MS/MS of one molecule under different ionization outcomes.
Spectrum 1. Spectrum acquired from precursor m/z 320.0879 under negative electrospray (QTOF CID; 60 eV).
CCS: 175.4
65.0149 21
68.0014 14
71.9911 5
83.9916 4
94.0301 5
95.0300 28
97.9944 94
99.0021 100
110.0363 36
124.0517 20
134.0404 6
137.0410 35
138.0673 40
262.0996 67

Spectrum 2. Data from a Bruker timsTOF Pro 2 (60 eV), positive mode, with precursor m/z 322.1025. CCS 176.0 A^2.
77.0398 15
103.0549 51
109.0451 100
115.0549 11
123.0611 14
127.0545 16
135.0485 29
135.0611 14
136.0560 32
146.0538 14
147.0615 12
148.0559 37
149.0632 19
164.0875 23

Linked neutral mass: 321.0952 from 320.0879 as [M-H]-, 321.0952 from 322.1025 as [M+H]+
Chemical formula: C15H16FN3O2S. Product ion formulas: from the [M-H]- precursor, 137.0410 C8H6FO-; 99.0021 C3H3N2S-; 97.9944 C3H2N2S-; 95.0300 C6H4F-; 65.0149 C3HN2-. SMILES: O=C(CN1CCOC(c2cccc(F)c2)C1)Nc1nccs1.
